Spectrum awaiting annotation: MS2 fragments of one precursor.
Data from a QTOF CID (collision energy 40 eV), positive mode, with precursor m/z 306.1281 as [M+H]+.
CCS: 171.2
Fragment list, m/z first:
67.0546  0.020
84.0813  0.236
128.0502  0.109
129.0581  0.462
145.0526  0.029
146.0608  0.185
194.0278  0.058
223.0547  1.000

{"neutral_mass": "305.1198", "precursor_ion": "C15H20N3O2S+", "formula": "C15H19N3O2S", "groups": "primary amine, sulfonamide, benzene ring, pyridine", "smiles": "c1cncc2cccc(S(=O)(=O)N(C)C3(CN)CCC3)c12", "name": "N-[1-(aminomethyl)cyclobutyl]-N-methylisoquinoline-5-sulfonamide"}
